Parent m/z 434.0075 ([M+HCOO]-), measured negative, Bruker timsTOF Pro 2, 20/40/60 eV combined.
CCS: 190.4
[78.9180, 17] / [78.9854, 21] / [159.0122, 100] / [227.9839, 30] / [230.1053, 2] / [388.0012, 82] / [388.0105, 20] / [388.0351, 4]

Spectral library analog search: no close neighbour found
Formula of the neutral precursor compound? C15H17BrFNO3S
Which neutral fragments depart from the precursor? CH2O2 (formic acid from the adduct) to 388.0012
What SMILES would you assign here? O=C(CC1CCS(=O)(=O)C1)N1CCCc2c(F)cc(Br)cc21
